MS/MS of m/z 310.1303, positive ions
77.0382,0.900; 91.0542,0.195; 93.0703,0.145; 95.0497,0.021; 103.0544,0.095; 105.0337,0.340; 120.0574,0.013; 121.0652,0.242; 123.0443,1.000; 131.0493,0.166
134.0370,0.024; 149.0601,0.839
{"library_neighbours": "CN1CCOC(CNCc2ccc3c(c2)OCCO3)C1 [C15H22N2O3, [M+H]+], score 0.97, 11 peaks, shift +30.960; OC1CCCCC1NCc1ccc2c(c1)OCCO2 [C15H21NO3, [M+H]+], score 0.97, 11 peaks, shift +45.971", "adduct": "[M+H]+", "candidate_formulas": "C16H15N5O2 (+1.5 ppm), C13H16FN5O3 (-2.2 ppm), C12H21ClFN3O3 (-8.2 ppm); 32 CHNOPSFCl formulas within 10 ppm", "formula": "C16H15N5O2", "precursor_ion": "C16H16N5O2+", "fragments": "149.0601 C9H9O2+; 123.0443 C7H7O2+; 121.0652 C8H9O+; 105.0337 C7H5O+; 77.0382 C6H5+", "diagnostic_ions": "91.0542 = benzyl/tropylium; 77.0382 = phenyl", "groups": "benzene ring, pyrazole", "smiles": "c1cnn(-c2cncc(NCc3ccc4c(c3)OCCO4)n2)c1", "instrument": "Bruker timsTOF Pro 2", "collision_energy": "60 eV", "ccs": "177.8"}
